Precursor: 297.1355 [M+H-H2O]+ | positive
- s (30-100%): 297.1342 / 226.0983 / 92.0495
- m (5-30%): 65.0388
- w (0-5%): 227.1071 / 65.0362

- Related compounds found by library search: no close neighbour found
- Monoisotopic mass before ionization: 314.1379
- Neutral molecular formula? C16H18N4O3
- What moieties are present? amide, methoxy, pyridine
- Inferred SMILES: c1(OC)ncccc1C(=O)N(C)CC(=O)Nc1cccc(C)n1
- MS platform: Bruker timsTOF Pro 2
- Energy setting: stepped 20/40/60 eV
- Collision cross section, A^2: 163.1
